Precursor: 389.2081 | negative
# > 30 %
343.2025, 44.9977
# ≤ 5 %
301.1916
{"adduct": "[M+HCOO]-", "candidate_formulas": "C20H28N2O3 (-0.3 ppm), C11H30FN6O3P (-0.6 ppm), C13H28N8OS (-2.3 ppm), C14H29N6O2P (+2.7 ppm), C15H31F3N2OS (-3.0 ppm); 15 CHNOPSFCl formulas within 5 ppm", "formula": "C20H28N2O3", "neutral_losses": "CH2O2 (formic acid from the adduct) to 343.2025", "smiles": "CCc1cccc2c1OCCC2NC(=O)C1(NC(C)=O)CCCCC1", "instrument": "Orbitrap ID-X", "collision_energy": "NCE 20%"}
